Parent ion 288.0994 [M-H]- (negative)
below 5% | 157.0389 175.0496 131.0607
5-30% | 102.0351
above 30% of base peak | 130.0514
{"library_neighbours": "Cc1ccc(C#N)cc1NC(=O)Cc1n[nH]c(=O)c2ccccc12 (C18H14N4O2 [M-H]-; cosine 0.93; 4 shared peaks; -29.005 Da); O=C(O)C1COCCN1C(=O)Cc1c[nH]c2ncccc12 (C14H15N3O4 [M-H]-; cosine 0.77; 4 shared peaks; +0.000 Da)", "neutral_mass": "289.1063", "formula": "C14H15N3O4", "fragments": "157.0389 C9H5N2O-; 130.0514 C5H8NO3-; 102.0351 C7H4N-", "rdbe": "9", "groups": "carboxylic acid, amide, pyridine, morpholine, pyrazole", "name": "4-(2-{pyrazolo[1,5-a]pyridin-3-yl}acetyl)morpholine-3-carboxylic acid", "smiles": "O=C(O)C1COCCN1C(=O)Cc1cnn2ccccc12", "instrument": "Bruker timsTOF Pro 2", "collision_energy": "40 eV", "ccs": "168.3"}
